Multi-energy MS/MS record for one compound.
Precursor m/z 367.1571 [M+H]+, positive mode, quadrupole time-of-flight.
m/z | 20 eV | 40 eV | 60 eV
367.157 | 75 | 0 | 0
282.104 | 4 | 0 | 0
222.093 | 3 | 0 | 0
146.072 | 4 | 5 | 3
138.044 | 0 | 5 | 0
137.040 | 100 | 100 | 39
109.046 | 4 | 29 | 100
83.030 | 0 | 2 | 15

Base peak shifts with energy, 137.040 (C8H6FO+) first, then 109.046 (C7H6F+) at the top of the ramp.
{"formula": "C20H19FN4O2", "smiles": "Cc1c(F)cccc1C(=O)N1CCOCC1c1ncnn1-c1ccccc1"}
